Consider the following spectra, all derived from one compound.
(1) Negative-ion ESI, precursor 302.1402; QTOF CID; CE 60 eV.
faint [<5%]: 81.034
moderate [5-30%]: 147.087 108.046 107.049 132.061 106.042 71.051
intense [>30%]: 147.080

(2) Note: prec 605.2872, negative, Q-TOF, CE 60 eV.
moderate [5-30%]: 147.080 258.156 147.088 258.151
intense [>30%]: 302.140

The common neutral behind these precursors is 303.1475 from 302.1402 as [M-H]-, 303.1472 from 605.2872 as [2M-H]-.
1. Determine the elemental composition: C17H21NO4
2. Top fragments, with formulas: from the [2M-H]- precursor, 302.140 C17H20NO4-, 258.151 C16H20NO2-, 147.080 C10H11O-
3. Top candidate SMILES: CC1(C)COc2c(C(=O)N3CCC(C(=O)O)CC3)cccc21
